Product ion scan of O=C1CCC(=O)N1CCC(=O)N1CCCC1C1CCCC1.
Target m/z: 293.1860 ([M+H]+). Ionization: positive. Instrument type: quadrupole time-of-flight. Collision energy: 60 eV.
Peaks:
81.0707:999 84.0450:403 79.0549:384 126.0561:226 112.0406:218 100.0400:203 95.0863:184 77.0393:108 140.1433:87 123.1178:73 154.0509:59 98.0603:43 93.0703:37 67.0551:27 94.0776:26
CCS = 171.7
